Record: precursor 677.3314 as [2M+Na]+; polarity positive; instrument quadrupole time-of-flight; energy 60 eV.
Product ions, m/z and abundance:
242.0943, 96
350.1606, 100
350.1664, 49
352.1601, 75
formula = C17H21N5O2
smiles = COC1CC(CNC(=O)c2cccnc2)N(c2cc(C)ncn2)C1
